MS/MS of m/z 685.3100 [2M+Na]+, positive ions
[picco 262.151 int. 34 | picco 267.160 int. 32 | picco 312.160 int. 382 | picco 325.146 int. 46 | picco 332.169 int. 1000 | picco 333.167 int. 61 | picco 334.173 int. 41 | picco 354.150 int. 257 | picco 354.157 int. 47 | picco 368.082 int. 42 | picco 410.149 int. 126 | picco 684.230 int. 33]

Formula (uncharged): C16H23F2NO4
Molecule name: (2R,5S)-5-{1-[1-(1,1-difluoroethyl)cyclopropanecarbonyl]piperidin-4-yl}oxolane-2-carboxylic acid
Which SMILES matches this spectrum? C1CN(C(=O)C2(C(C)(F)F)CC2)CCC1C1CCC(C(=O)O)O1
MS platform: Bruker timsTOF Pro 2
Collision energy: 40 eV
Collision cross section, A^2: 232.4
